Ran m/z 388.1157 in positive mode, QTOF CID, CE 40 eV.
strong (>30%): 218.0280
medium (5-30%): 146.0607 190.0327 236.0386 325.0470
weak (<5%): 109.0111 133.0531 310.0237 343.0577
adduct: [M+H]+
neutral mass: 387.1075
fragments: 325.0470 C17H13N2OS2+; 218.0280 C11H8NO2S+; 190.0327 C10H8NOS+
formula: C19H21N3O2S2
rdbe: 11
smiles: COc1ccc(-c2nc(C(=O)NCC(c3ccsc3)N(C)C)cs2)cc1
